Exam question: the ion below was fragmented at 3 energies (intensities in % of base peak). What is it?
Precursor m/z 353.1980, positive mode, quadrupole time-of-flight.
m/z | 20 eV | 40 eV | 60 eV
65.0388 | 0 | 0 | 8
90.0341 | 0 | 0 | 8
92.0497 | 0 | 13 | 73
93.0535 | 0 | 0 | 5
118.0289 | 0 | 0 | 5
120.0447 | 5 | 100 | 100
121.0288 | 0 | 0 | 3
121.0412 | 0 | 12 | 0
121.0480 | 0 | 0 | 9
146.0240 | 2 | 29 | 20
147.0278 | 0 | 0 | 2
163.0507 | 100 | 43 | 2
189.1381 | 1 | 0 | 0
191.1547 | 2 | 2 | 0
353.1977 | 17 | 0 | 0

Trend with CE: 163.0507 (C8H7N2O2+) dominant early, 120.0447 (C7H6NO+) dominant late.
{"adduct": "[M+H]+", "fragments": "163.0507 C8H7N2O2+, 146.0240 C8H4NO2+, 120.0447 C7H6NO+, 92.0497 C6H6N+", "formula": "C20H24N4O2", "smiles": "Cc1cccc(N2CCN(C(=O)c3ccc(NC(N)=O)cc3)CC2)c1C"}
